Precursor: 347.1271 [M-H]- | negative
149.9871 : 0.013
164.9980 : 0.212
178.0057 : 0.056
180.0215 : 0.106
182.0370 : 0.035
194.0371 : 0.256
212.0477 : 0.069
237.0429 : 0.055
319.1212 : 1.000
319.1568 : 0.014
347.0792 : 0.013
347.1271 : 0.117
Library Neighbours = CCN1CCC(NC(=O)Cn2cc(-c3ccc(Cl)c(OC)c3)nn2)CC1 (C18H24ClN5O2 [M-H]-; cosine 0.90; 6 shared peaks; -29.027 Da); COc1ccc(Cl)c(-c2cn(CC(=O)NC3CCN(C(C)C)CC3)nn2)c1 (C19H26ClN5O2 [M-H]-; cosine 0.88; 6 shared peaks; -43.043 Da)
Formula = C17H21ClN4O2
Rdbe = 9
Groups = amide, methoxy, benzene ring, aryl chloride
Smiles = O(C)c1cc(-c2cn(CC(=O)NC3CCCCC3)nn2)ccc1Cl
Name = 2-[4-(4-chloro-3-methoxyphenyl)-1H-1,2,3-triazol-1-yl]-N-cyclohexylacetamide
Instrument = Orbitrap ID-X
Collision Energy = stepped or merged NCE 15/20/60
